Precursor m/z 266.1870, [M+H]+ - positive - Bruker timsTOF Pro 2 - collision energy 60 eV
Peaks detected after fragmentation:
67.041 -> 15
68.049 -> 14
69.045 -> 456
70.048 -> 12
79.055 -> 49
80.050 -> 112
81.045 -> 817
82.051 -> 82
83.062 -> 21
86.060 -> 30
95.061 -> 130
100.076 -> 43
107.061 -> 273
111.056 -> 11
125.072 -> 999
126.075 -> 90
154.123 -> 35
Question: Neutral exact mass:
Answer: 265.1790
Question: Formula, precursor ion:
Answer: C14H24N3O2+
Question: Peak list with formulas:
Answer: 125.072 C6H9N2O+, 107.061 C6H7N2+, 100.076 C5H10NO+, 95.061 C5H7N2+, 81.045 C4H5N2+, 80.050 C5H6N+, 79.055 C6H7+, 69.045 C3H5N2+
Question: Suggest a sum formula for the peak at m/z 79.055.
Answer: C6H7+
Question: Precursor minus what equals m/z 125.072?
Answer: C8H15NO
Question: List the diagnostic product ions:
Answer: 100.076 = methylene-morpholinium
Question: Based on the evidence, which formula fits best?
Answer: C14H23N3O2
Question: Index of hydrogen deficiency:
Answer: 5
Question: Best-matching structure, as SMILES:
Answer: OC(CN1CCOC2CCCCC21)Cn1cccn1
Question: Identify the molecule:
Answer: 1-(octahydro-2H-1,4-benzoxazin-4-yl)-3-(1H-pyrazol-1-yl)propan-2-ol
